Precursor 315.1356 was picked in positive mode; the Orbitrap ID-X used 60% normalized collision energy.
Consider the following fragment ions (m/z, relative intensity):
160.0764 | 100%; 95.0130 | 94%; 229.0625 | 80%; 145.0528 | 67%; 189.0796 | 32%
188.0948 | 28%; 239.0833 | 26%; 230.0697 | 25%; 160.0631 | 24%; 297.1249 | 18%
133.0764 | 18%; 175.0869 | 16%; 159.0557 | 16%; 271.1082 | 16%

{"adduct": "[M+H]+", "neutral_mass": "314.1267", "precursor_ion": "C17H19N2O4+", "fragments": "229.0625 C12H9N2O3+, 189.0796 C11H11NO2+, 160.0764 C10H10NO+, 145.0528 C9H7NO+, 95.0130 C5H3O2+", "formula": "C17H18N2O4", "rdbe": "10", "groups": "amide; lactam; methoxy; benzene ring; furan", "smiles": "COc1ccc(NC(=O)c2ccco2)cc1N1CCCCC1=O"}
